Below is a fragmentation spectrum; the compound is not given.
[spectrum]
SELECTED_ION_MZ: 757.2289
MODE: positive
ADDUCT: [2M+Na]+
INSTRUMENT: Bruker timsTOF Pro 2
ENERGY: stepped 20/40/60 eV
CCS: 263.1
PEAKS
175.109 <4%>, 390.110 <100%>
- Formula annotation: C16H21N3O5S
- Molecular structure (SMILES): c1(OC)ccc(S(=O)(=O)Nc2cc(C)n(C(C)CC)n2)cc1C(=O)O
